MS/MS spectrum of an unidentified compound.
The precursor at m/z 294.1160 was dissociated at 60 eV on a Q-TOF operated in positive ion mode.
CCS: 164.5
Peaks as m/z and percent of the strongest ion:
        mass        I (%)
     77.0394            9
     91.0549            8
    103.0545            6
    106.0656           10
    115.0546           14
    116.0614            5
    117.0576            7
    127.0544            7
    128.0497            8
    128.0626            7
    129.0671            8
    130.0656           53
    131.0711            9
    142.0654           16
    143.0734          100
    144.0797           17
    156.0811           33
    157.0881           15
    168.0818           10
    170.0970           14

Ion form [M+H-CH3OH]+; neutral M computed as 294.1160 + 31.0189 = 325.1349.
formula_candidates=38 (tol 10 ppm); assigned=C16H23NO4S; error=+0.5 ppm; rdbe=6
What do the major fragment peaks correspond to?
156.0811 C11H10N+, loss of C4H10O3S
143.0734 C10H9N+, loss of C5H11O3S
142.0654 C10H8N+, loss of C5H12O3S
130.0656 C9H8N+, loss of C6H12O3S
115.0546 C9H7+, loss of C6H13NO3S
Identified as COC(CS(=O)(=O)N1CC2(CCCC2)c2ccccc21)OC (molecular formula C16H23NO4S).
